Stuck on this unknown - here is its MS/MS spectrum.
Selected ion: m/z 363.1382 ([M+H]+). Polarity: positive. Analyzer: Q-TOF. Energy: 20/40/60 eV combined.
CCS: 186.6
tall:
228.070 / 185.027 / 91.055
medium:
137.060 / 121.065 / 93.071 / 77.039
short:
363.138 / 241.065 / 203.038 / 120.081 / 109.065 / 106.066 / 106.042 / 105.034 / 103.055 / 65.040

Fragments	228.070 C10H14NO3S+, 185.027 C8H9O3S+, 121.065 C8H9O+, 109.065 C7H9O+, 93.071 C7H9+, 91.055 C7H7+, 77.039 C6H5+
Diagnostic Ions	77.039 = phenyl
Formula	C18H22N2O4S
Groups	amide; methoxy; sulfonamide; benzene ring
Smiles	COc1ccc(C)cc1S(=O)(=O)N(C)CC(=O)Nc1ccc(C)cc1
